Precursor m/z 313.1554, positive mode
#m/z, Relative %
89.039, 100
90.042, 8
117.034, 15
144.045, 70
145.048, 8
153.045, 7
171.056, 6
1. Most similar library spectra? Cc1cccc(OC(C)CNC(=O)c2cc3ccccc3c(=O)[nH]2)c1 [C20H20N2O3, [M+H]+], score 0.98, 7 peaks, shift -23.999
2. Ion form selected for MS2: [M+H]+
3. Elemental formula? C18H20N2O3
4. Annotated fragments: 171.056 C10H7N2O+, 153.045 C10H5N2+, 144.045 C9H6NO+
5. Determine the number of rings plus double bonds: 10
6. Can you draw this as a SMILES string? O=C(c1cc2ccccc2c(=O)[nH]1)N1CCOC2CCCCC21
7. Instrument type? Bruker timsTOF Pro 2
8. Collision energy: 60 eV
9. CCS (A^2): 172.3
